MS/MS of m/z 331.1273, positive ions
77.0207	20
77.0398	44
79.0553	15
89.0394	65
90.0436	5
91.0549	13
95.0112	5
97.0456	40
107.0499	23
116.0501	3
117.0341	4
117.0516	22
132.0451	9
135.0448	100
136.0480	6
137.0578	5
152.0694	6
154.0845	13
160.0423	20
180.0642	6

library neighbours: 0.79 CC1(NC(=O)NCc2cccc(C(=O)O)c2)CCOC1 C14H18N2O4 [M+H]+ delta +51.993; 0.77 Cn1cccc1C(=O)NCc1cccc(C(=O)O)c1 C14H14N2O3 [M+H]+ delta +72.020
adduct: [M+H]+
formula: C15H17F3N2O3
rdbe: 7
smiles: O=C(O)c1cccc(CNC(=O)N2CCCC(C(F)(F)F)C2)c1
instrument: Bruker timsTOF Pro 2
collision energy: 60 eV
ccs: 171.2
